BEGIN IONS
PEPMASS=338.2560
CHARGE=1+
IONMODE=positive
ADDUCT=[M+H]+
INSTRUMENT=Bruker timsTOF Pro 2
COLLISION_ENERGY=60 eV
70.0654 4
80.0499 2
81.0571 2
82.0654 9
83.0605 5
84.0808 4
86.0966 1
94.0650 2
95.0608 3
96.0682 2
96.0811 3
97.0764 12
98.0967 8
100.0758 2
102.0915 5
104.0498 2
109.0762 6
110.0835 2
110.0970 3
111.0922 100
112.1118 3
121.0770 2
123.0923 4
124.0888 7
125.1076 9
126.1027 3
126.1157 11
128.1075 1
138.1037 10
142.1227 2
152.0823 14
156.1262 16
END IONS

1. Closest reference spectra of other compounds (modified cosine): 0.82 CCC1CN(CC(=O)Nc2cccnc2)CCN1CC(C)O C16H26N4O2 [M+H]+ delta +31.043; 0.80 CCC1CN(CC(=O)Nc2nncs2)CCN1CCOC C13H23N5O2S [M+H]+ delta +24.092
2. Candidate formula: C17H31N5O2
3. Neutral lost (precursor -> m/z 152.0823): C10H22N2O
4. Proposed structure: CCC1CN(CC(=O)Nc2c(C)nn(C)c2C)CCN1CCOC
5. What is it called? 2-[3-ethyl-4-(2-methoxyethyl)piperazin-1-yl]-N-(1,3,5-trimethyl-1H-pyrazol-4-yl)acetamide
